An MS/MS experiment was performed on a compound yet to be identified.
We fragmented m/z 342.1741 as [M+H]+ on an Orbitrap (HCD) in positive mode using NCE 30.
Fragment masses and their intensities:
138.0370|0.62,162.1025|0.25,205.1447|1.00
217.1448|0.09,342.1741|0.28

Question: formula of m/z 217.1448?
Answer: C12H17N4+
Question: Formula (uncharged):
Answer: C18H23N5S
Question: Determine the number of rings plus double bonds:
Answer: 10
Question: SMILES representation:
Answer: c1cc(N2CCN(Cc3nc4c(s3)CCC4)CC2)nnc1C1CC1
